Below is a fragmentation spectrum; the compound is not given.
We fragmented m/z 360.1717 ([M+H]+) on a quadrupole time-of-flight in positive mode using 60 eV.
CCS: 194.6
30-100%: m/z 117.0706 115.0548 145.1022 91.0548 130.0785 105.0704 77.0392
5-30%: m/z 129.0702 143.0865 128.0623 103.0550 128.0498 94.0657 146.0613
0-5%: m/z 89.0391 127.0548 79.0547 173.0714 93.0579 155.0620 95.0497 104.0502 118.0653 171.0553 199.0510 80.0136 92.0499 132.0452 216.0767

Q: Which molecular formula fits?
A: C22H21N3O2
Q: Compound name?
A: N-(3,3-dimethyl-2,3-dihydro-1H-inden-1-yl)-6-oxo-1-phenyl-1,6-dihydropyridazine-3-carboxamide
Q: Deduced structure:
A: CC1(C)CC(NC(=O)c2ccc(=O)n(-c3ccccc3)n2)c2ccccc21
